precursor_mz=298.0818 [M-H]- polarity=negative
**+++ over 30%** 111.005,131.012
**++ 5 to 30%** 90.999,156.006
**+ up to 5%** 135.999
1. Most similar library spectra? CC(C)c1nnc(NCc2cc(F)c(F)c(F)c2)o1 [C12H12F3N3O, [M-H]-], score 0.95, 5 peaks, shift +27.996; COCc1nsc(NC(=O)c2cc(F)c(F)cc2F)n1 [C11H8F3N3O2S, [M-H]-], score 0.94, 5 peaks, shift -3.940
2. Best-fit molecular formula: C13H12F3N3O2
3. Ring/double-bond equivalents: 8
4. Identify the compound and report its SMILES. Fc1cc(CNc2nnc(C3CCCO3)o2)cc(F)c1F
5. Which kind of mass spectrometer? Bruker timsTOF Pro 2
6. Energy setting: 60 eV
7. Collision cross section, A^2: 168.0
